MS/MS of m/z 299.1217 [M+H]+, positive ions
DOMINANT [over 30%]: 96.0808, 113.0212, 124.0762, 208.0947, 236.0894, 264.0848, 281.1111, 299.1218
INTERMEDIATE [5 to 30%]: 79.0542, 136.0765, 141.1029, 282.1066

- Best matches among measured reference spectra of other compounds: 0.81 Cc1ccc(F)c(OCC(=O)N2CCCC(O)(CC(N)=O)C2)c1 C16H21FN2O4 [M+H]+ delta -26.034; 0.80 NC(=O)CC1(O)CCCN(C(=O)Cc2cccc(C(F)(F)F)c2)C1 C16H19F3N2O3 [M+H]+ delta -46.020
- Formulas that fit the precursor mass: C11H17F3N2O4 (+1.3 ppm), C7H16F2N8OS (+2.8 ppm), C12H24FO3PS (-7.9 ppm), C11H18ClF3N4 (-9.3 ppm); 39 CHNOPSFCl formulas within 10 ppm
- Formula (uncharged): C11H17F3N2O4
- Top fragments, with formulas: 281.1111 C11H16F3N2O3+; 264.0848 C11H13F3NO3+; 236.0894 C10H13F3NO2+; 113.0212 C3H4F3O+; 96.0808 C6H10N+
- What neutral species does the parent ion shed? H2O (water) to 281.1111
- Give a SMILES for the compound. NC(=O)CC1(O)CCCN(C(=O)COCC(F)(F)F)C1
- Instrument: Bruker timsTOF Pro 2
- CE: 20/40/60 eV combined
- CCS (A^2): 156.7
